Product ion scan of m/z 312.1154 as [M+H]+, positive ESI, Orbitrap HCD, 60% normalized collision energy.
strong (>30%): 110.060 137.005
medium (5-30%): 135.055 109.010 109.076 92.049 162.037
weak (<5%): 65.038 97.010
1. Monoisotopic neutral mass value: 311.1092
2. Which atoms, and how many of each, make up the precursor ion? C17H18N3OS+
3. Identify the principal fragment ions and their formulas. 162.037 C9H8NS+; 137.005 C7H5OS+; 135.055 C7H7N2O+; 109.076 C6H9N2+; 109.010 C6H5S+; 92.049 C6H6N+; 65.038 C5H5+
4. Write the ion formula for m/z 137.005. C7H5OS+
5. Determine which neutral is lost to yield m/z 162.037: C8H10N2O
6. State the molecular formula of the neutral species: C17H17N3OS
7. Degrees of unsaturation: 11
8. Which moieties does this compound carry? amide; pyridine; thiophene
9. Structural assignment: O=C(CC(c1ccsc1)n1cccc1)NCc1ccccn1
10. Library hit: EiM08-39258
